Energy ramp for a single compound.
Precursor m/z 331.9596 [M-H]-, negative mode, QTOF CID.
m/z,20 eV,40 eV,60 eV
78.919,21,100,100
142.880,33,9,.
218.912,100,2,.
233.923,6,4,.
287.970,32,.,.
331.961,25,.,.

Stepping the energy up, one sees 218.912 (C6H4BrO2S-) lose its lead to 78.919 (Br-).
1. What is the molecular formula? C11H12BrNO4S
2. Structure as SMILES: O=C(O)C1CC(NS(=O)(=O)c2ccccc2Br)C1
